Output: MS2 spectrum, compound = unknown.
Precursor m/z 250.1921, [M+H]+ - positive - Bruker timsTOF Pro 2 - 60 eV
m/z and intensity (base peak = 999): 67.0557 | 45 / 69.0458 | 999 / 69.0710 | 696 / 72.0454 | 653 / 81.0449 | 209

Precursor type [M+H]+; M(neutral) = 250.1921 - 1.0073 = 249.1848 Da.
Accurate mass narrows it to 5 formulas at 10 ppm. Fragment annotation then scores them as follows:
C11H24FN3O2 -1.7 ppm, 52%
C14H23N3O +2.9 ppm, 100%
C12H28NO2P -3.8 ppm, 60%
C13H28ClNO -4.5 ppm, 0%
C7H20FN9 +9.0 ppm, 67%
Second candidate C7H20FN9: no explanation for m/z 72.0454. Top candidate C14H23N3O: C3H6NO+.
Top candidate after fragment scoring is C14H23N3O at +2.9 ppm with RDBE 5.
Given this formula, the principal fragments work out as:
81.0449 C4H5N2+, loss of C10H19NO
72.0454 C3H6NO+, loss of C11H18N2
69.0710 C5H9+, loss of C9H15N3O
69.0458 C3H5N2+, loss of C11H19NO
67.0557 C5H7+, loss of C9H17N3O
The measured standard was N-(2,3-dimethylcyclohexyl)-3-(1H-pyrazol-1-yl)propanamide (C14H23N3O), SMILES CC1CCCC(NC(=O)CCn2cccn2)C1C.
